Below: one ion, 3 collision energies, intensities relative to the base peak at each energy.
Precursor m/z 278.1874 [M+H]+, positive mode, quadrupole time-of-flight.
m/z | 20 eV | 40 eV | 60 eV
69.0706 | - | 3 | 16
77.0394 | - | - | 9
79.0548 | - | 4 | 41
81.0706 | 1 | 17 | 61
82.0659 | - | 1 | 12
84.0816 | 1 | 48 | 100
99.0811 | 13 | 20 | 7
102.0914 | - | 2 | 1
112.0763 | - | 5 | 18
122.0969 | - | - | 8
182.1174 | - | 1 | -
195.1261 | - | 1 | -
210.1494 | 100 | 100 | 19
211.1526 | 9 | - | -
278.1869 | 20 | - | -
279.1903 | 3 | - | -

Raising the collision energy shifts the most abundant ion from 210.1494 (C12H20NO2+) to 84.0816 (C5H10N+).
Formula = C15H23N3O2
Smiles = CC1(C(=O)N2CCCC2Cn2cccn2)CCOCC1
